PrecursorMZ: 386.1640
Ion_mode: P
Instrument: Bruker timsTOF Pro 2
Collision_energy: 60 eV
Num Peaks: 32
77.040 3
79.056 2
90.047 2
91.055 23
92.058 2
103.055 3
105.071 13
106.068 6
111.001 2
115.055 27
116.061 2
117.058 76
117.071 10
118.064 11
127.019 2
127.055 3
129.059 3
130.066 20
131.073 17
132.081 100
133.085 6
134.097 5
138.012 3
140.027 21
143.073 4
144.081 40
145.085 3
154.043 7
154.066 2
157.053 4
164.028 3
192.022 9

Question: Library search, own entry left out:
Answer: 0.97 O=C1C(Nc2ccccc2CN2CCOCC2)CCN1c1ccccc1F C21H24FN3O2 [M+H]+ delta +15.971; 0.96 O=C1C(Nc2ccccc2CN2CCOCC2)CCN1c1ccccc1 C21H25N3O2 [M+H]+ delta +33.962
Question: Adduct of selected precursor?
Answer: [M+H]+
Question: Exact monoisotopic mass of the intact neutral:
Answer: 385.1557
Question: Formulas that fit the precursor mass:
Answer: C11H27N7O4S2 (+0.3 ppm), C14H24ClN9S (+0.9 ppm), C21H24ClN3O2 (+2.6 ppm), C17H28N3O3PS (-5.6 ppm), C22H19N5O2 (+7.4 ppm); 83 CHNOPSFCl formulas within 10 ppm
Question: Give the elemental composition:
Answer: C21H24ClN3O2
Question: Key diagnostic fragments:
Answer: 91.055 = benzyl/tropylium
Question: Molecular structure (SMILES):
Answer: O=C1C(Nc2ccccc2CN2CCOCC2)CCN1c1ccc(Cl)cc1
